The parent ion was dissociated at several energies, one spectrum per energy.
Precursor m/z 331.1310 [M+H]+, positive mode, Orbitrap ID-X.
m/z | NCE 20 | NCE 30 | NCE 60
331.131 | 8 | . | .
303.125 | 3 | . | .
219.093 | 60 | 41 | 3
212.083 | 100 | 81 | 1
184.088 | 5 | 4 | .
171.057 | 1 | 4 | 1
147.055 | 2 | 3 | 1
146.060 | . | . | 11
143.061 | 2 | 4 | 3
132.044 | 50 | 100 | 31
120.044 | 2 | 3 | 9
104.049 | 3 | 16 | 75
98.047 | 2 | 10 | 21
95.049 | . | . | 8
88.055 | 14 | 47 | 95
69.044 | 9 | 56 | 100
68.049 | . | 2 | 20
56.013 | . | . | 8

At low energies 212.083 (C9H11FN3O2+) dominates the spectrum; 69.044 (C3H5N2+) does so at high energies.
Exercise: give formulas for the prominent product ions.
212.083 C9H11FN3O2+, 88.055 C4H7FN+, 69.044 C3H5N2+, 68.049 C4H6N+
Chemical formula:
C15H15FN6O2
Putative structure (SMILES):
Cc1noc(C2CC(F)CN2C(=O)Cn2nnc3ccccc32)n1
